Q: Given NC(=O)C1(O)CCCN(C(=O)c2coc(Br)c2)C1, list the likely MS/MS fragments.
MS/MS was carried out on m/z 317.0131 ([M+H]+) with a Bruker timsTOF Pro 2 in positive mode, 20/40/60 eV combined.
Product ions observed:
84.081 4 C5H10N+
110.060 3 C6H8NO+
116.934 26 C3H2Br+
127.087 10 C6H11N2O+
144.929 17 C4H2BrO+
172.924 100 C5H2BrO2+
271.992 46 C10H11BrNO3+
317.013 24 C11H14BrN2O4+
